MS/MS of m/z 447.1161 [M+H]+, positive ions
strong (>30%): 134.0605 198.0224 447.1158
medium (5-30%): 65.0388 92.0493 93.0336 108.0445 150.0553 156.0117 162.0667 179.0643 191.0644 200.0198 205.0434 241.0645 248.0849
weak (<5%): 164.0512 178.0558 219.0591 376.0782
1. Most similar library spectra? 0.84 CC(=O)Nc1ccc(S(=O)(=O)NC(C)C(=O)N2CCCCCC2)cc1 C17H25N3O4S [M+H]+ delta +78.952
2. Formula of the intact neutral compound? C20H22N4O4S2
3. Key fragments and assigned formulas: 241.0645 C10H13N2O3S+, 198.0224 C8H8NO3S+, 191.0644 C10H11N2S+, 179.0643 C9H11N2S+, 134.0605 C8H8NO+
4. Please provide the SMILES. CC(=O)Nc1ccc(S(=O)(=O)N(C)CC(=O)Nc2nc3c(C)cc(C)cc3s2)cc1
5. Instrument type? Bruker timsTOF Pro 2
6. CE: stepped 20/40/60 eV
7. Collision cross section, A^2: 212.6
